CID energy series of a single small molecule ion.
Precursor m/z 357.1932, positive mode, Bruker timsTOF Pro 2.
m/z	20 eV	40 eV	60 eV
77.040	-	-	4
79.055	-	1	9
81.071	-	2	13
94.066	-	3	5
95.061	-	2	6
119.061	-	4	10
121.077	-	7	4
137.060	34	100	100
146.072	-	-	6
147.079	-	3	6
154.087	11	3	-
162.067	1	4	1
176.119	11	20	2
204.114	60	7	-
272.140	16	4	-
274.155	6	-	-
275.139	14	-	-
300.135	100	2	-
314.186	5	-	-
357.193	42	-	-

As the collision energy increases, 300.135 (C16H18N3O3+) gives way to 137.060 (C8H9O2+) as the dominant ion.
{"adduct": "[M+H]+", "fragments": "300.135 C16H18N3O3+; 275.139 C15H19N2O3+; 272.140 C15H18N3O2+; 204.114 C11H14N3O+; 176.119 C10H14N3+; 154.087 C8H12NO2+; 137.060 C8H9O2+; 119.061 C7H7N2+", "formula": "C19H24N4O3", "smiles": "CCc1oc(C(=O)NC2CC(=O)N(C3CC3)C2c2ccnn2C)cc1C"}
